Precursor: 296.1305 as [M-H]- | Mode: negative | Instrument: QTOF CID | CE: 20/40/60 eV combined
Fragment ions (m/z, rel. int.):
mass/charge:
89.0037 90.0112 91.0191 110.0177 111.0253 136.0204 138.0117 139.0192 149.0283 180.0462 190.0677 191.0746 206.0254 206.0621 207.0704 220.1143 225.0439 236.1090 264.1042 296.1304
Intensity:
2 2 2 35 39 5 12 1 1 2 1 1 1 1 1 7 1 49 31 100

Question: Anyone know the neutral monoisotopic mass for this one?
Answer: 297.1376
Question: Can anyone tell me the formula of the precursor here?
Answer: C15H19FNO4-
Question: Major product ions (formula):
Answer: 236.1090 C13H15FNO2-, 111.0253 C6H4FO-, 110.0177 C6H3FO-
Question: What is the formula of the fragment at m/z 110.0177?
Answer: C6H3FO-
Question: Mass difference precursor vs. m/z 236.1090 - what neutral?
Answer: C2H4O2
Question: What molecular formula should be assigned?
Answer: C15H20FNO4
Question: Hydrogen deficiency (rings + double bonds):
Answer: 6
Question: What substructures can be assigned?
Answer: ester; amide; phenol; methoxy; benzene ring; aryl fluoride
Question: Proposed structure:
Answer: C(C)(CC)CC(NC(=O)c1ccc(O)c(F)c1)C(=O)OC
